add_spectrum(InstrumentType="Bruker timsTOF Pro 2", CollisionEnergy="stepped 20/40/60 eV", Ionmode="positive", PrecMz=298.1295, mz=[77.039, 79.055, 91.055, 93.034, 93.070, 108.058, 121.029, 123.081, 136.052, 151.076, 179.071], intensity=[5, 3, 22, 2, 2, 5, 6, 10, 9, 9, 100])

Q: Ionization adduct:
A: [M+H]+
Q: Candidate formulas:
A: C7H16F5N5O2 (-0.6 ppm), C14H19NO6 (+3.3 ppm), C14H20ClN3O2 (-7.3 ppm); 24 CHNOPSFCl formulas within 10 ppm
Q: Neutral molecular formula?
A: C14H19NO6
Q: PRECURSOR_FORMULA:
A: C14H20NO6+
Q: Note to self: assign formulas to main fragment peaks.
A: 179.071 C10H11O3+, 151.076 C9H11O2+, 136.052 C8H8O2+, 123.081 C8H11O+, 108.058 C7H8O+, 91.055 C7H7+, 77.039 C6H5+
Q: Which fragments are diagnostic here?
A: 77.039 = phenyl
Q: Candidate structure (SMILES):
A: COc1cc(C(=O)NCC(C)(O)C(=O)O)cc(OC)c1C
